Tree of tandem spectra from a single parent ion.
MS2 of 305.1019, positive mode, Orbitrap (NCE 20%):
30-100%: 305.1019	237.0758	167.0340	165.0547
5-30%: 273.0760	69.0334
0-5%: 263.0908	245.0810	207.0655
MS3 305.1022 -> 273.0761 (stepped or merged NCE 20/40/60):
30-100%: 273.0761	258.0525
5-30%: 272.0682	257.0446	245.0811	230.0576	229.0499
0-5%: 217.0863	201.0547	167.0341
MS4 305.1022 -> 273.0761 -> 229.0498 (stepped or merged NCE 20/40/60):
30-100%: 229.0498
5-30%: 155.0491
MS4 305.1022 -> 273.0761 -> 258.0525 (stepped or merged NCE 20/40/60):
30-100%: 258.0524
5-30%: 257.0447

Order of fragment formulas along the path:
C16H17O6+ -(CH4O)-> C15H13O5+ -(C2H4O)-> C13H9O4+
C16H17O6+ -(CH4O)-> C15H13O5+ -(CH3)-> C14H10O5+
ADDUCT	[M+H]+
FORMULA	C16H16O6
SMILES	COC1=CC(=O)CC(C)C12Oc1cc(OC)cc(O)c1C2=O
